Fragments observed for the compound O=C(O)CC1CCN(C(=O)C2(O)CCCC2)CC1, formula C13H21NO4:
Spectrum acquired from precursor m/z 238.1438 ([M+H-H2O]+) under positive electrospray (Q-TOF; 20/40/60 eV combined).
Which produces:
65.0392 3
67.0547 14
77.0389 5
79.0541 10
81.0700 13
82.0654 23
83.0492 3
85.0651 20
95.0498 70
124.0762 7
126.0921 18
128.0702 3
144.1023 25
152.0712 15
170.0826 25
238.1436 100
CCS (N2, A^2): 154.2
